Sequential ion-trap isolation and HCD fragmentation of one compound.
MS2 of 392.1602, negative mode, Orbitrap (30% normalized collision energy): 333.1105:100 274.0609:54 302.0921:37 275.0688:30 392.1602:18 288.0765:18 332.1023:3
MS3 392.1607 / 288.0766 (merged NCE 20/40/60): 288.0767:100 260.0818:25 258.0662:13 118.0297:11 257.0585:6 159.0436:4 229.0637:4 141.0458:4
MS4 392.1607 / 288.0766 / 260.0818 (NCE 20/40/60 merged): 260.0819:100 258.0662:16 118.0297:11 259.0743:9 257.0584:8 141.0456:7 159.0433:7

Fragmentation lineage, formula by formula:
C22H22N3O4-, minus C5H12O2 gives C17H10N3O2-, minus CO gives C16H10N3O-
{"adduct": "[M-H]-", "formula": "C22H23N3O4", "class": "Organoheterocyclic compounds > Diazanaphthalenes > Benzodiazines", "smiles": "C#Cc1cccc(Nc2ncnc3cc(OCCOC)c(OCCOC)cc23)c1", "name": "Erlotinib"}
